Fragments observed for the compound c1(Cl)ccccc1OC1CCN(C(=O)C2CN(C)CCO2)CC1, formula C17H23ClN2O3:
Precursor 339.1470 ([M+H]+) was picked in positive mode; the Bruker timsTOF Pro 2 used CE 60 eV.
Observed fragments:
[70.067,199] [C4H8N+] [72.082,105] [C4H10N+] [82.066,26] [C5H8N+] [84.082,56] [C5H10N+] [86.061,25] [C4H8NO+] [98.062,24] [C5H8NO+] [100.077,999] [C5H10NO+] [111.001,29] [C6H4Cl+]
Ion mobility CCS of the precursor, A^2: 179.7
